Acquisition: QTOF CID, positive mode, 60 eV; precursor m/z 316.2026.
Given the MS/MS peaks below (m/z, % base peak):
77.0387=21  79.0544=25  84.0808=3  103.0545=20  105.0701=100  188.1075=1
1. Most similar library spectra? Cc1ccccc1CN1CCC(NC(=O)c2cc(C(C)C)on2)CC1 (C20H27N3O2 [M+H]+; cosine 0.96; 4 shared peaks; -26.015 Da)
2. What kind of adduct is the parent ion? [M+H]+
3. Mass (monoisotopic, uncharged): 315.1947
4. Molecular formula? C18H25N3O2
5. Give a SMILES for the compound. CC1CCN1CC(=O)NCc1cccc(CN2CCCC2=O)c1
6. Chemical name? 2-(2-methylazetidin-1-yl)-N-({3-[(2-oxopyrrolidin-1-yl)methyl]phenyl}methyl)acetamide
